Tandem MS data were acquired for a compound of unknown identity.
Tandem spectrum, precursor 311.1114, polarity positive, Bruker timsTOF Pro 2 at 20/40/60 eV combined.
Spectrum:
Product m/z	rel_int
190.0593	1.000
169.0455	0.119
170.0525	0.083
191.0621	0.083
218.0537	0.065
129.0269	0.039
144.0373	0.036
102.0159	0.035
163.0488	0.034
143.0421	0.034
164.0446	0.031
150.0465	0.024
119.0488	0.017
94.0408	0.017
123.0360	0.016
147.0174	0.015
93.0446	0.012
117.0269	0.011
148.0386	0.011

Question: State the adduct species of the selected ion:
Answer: [M+H]+
Question: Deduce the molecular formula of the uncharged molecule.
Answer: C14H13F3N4O
Question: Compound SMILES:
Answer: c1cccc(NC(=O)C(C)Nc2nccc(C(F)(F)F)n2)c1
